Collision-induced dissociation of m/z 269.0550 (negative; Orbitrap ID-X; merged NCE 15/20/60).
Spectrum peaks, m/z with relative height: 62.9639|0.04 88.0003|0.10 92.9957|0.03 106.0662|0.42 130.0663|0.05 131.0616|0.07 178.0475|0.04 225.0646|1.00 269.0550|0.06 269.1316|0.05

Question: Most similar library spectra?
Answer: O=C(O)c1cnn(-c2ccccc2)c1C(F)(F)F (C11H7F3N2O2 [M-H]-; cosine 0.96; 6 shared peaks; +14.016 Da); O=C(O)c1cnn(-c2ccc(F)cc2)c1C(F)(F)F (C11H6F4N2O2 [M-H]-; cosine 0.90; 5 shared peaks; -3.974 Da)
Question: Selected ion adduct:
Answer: [M-H]-
Question: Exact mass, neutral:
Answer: 270.0616
Question: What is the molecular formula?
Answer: C12H9F3N2O2
Question: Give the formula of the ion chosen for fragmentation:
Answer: C12H8F3N2O2-
Question: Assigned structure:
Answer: Cc1cccc(-n2ncc(C(=O)O)c2C(F)(F)F)c1
